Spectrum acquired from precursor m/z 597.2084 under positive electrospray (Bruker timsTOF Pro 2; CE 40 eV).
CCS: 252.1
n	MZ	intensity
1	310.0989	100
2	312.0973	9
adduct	[2M+Na]+
formula	C15H17N3OS
fragments	310.0989 C15H17N3NaOS+
